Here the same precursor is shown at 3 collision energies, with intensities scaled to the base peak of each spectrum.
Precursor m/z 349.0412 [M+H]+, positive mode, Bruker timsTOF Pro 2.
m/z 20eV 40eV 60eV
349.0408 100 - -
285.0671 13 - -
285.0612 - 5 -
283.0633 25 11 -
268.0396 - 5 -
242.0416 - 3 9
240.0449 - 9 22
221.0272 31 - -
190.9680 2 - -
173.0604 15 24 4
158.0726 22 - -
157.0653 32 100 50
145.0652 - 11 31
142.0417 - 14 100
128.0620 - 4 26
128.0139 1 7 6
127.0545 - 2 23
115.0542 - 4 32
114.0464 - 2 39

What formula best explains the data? C16H13ClN2O3S. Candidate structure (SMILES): COc1ccc2cc(S(=O)(=O)Nc3ccc(Cl)cn3)ccc2c1.
